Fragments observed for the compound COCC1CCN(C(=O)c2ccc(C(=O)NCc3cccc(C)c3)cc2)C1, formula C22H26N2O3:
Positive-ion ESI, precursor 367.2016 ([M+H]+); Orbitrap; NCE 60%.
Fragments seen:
> 30 %:
105.033 181.089
5–30 %:
95.049 103.018 104.026 105.070 118.065 166.078 179.086 180.081 196.112 252.102
